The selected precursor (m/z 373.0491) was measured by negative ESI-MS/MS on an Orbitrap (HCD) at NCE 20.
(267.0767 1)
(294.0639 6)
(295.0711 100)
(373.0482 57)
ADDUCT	[M-H]-
CANDIDATE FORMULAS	C15H16F2N2O3S2 (-1.8 ppm), C17H14N2O6S (-2.4 ppm), C12H17F3N2O4S2 (-4.8 ppm); 94 CHNOPSFCl formulas within 5 ppm
FORMULA	C17H14N2O6S
FRAGMENTS	295.0711 C16H11N2O4-, 294.0639 C16H10N2O4-
CLASS	Benzopyrans / 1-benzopyrans
NAME	Iguratimod
SMILES	CS(=O)(=O)Nc1cc2occ(NC=O)c(=O)c2cc1Oc1ccccc1
